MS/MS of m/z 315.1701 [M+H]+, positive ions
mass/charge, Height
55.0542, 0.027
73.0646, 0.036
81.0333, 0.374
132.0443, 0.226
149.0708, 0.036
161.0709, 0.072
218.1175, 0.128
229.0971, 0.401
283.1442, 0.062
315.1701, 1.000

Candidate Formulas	C18H22N2O3 (-0.7 ppm), C15H26ClF3O (+1.3 ppm), C12H23N6O2P (+2.6 ppm), C13H25F3N2OS (-3.6 ppm), C12H28Cl2N4O (-3.8 ppm); 18 CHNOPSFCl formulas within 5 ppm
Formula	C18H22N2O3
Smiles	COC1CCN(c2ccc(C(=O)NCc3ccco3)cc2)CC1
Instrument	Orbitrap ID-X
Collision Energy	merged NCE 20/45/60
